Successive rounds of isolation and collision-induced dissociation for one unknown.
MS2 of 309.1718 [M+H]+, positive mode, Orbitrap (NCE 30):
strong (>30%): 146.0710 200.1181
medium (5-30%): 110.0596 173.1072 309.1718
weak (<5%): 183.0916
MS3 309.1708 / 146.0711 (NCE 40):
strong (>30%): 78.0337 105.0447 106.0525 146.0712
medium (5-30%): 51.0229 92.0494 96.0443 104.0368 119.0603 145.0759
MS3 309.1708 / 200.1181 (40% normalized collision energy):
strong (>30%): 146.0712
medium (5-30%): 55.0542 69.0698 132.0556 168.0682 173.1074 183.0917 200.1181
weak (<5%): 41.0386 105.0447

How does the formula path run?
C18H21N4O+, minus C10H13NO gives C8H8N3+
C18H21N4O+, minus C6H7NO gives C12H14N3+
- Neutral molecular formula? C18H20N4O
- In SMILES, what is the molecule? Cc1cc(OCC2CCCN(c3cccnc3C#N)C2)ccn1
